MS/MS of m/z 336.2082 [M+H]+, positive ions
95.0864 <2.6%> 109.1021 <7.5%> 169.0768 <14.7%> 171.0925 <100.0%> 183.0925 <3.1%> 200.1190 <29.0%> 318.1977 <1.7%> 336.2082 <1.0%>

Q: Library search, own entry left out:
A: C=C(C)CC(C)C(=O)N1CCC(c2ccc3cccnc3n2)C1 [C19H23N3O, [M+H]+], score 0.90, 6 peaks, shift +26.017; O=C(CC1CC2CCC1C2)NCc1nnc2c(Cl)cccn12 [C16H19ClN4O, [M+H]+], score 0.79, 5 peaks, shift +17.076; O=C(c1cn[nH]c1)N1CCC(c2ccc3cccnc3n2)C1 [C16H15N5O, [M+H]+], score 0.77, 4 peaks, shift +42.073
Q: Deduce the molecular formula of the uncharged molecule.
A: C21H25N3O
Q: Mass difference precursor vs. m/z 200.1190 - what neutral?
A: C9H12O
Q: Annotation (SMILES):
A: O=C(CC1CC2CCC1C2)N1CCC(c2ccc3cccnc3n2)C1
Q: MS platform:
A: Bruker timsTOF Pro 2
Q: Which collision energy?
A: 40 eV
Q: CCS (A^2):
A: 178.6
